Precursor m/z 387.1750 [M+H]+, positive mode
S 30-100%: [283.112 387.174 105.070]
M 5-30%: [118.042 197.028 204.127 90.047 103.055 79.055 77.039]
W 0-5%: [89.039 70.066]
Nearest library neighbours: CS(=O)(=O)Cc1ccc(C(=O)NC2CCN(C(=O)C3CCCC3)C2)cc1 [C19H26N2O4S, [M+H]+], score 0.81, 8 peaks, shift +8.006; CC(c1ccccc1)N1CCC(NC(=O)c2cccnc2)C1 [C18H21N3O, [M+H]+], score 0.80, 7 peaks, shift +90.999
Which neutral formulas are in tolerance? C19H31O4PS (-0.9 ppm), C21H26N2O3S (+3.4 ppm), C24H22F4 (+5.1 ppm), C26H26OS (-7.0 ppm), C12H26N4O10 (+7.3 ppm); 98 CHNOPSFCl formulas within 10 ppm
Assigned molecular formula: C21H26N2O3S
Annotate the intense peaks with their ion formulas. 204.127 C12H16N2O+, 197.028 C9H9O3S+, 118.042 C8H6O+, 105.070 C8H9+, 90.047 C7H6+
SMILES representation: CC(c1ccccc1)N1CCC(NC(=O)c2ccc(CS(C)(=O)=O)cc2)C1
Compound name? 4-(methanesulfonylmethyl)-N-[1-(1-phenylethyl)pyrrolidin-3-yl]benzamide
MS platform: Bruker timsTOF Pro 2
Energy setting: stepped 20/40/60 eV
CCS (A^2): 203.1
